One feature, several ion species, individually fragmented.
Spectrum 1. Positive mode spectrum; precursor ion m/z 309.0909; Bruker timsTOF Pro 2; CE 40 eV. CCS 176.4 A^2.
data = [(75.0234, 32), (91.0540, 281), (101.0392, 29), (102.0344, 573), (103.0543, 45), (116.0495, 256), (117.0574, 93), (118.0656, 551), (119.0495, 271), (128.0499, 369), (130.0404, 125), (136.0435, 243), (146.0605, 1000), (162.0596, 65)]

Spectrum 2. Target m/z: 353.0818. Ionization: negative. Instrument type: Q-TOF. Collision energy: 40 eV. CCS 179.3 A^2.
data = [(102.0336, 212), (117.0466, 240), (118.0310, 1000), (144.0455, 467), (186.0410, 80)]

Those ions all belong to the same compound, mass 308.0836 from 309.0909 as [M+H]+, 308.0836 from 353.0818 as [M+HCOO]-.
Chemical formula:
C14H16N2O4S
Peak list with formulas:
from the [M+H]+ precursor, 146.0605 C9H8NO+, 128.0499 C9H6N+, 118.0656 C8H8N+, 102.0344 C7H4N+, 91.0540 C7H7+
What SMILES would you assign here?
CC(Oc1ccc(C#N)cc1)C(=O)N1CCS(=O)(=O)CC1
